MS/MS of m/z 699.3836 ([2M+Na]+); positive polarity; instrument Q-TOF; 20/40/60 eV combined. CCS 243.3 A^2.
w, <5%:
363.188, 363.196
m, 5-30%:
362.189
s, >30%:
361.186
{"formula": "C17H22N8", "fragments": "361.186 C17H22N8Na+", "rdbe": "11"}
